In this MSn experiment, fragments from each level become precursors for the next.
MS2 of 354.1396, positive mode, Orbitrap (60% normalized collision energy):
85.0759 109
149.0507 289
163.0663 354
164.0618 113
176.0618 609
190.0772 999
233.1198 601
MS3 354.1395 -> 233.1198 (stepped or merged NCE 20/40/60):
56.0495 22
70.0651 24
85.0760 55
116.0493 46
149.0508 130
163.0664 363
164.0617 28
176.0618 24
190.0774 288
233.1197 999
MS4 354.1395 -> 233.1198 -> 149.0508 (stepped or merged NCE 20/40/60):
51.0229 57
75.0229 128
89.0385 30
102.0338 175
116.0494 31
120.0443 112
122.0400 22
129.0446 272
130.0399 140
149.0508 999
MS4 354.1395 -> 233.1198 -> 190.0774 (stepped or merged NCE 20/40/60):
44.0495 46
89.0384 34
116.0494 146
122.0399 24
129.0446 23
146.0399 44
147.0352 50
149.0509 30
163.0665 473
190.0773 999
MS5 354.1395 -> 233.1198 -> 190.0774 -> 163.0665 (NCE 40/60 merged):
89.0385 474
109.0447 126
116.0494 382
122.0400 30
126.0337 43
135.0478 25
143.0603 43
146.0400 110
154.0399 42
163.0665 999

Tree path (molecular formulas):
C15H21FN5O2S+ -(C3H7NO2S)-> C12H14FN4+ -(C4H8N2)-> C8H6FN2+
C15H21FN5O2S+ -(C3H7NO2S)-> C12H14FN4+ -(C2H5N)-> C10H9FN3+ -(CHN)-> C9H8FN2+
adduct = [M+H]+
formula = C15H20FN5O2S
smiles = CC(C)NS(=O)(=O)N1CCN(c2ncnc3c(F)cccc23)CC1
